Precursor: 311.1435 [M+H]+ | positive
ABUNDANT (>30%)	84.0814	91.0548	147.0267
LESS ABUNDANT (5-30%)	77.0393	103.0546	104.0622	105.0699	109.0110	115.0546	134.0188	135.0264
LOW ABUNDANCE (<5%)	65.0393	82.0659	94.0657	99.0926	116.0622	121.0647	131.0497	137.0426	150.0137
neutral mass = 310.1351
candidate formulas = C10H17F3N6O2 (-0.9 ppm), C15H22N2O3S (+3.6 ppm), C13H24FO5P (+5.4 ppm); 37 CHNOPSFCl formulas within 10 ppm
formula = C15H22N2O3S
groups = lactam, sulfonamide, benzene ring
smiles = CC(C)c1ccccc1S(=O)(=O)NC1CCCCNC1=O
instrument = Bruker timsTOF Pro 2
collision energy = 60 eV
ccs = 171.4
